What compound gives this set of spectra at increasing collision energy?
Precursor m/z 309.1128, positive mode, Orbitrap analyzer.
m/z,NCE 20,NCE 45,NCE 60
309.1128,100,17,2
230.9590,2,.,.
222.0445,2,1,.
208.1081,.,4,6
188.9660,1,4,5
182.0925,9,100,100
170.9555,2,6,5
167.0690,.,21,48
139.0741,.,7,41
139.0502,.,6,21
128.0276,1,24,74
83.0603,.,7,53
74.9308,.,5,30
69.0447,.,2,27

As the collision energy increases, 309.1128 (C12H17N6O2S+) gives way to 182.0925 (C8H12N3O2+) as the dominant ion.
1. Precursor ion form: [M+H]+
2. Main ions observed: 182.0925 C8H12N3O2+, 167.0690 C7H9N3O2+, 139.0741 C6H9N3O+, 139.0502 C6H7N2O2+, 128.0276 C4H6N3S+, 83.0603 C4H7N2+
3. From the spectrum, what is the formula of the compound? C12H16N6O2S
4. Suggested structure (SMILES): COc1cc(OC)nc(N2CCN(c3cnsn3)CC2)n1
